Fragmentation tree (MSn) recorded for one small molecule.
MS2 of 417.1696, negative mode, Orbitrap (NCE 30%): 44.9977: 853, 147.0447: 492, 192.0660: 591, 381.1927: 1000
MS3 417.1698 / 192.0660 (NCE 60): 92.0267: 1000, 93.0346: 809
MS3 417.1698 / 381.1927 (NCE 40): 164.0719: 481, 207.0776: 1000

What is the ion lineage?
C21H26ClN4O3-, minus C11H16ClN3 gives C10H10NO3-
C21H26ClN4O3-, minus ClH gives C21H25N4O3-
1. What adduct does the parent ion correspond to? [M+Cl]-
2. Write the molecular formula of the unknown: C21H26N4O3
3. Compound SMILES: COc1cccc(C(=O)NCC(=O)NCC2CCN(c3ccncc3)CC2)c1
